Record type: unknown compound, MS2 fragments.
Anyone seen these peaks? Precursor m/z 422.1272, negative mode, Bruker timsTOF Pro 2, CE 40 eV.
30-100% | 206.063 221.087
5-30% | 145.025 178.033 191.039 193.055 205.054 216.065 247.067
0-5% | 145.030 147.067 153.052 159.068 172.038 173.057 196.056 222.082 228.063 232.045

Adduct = [M-H]-
Formula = C19H20F3N5OS
Smiles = CSc1nc2nc(C)c(CCC(=O)NCc3cccc(C(F)(F)F)c3)c(C)n2n1
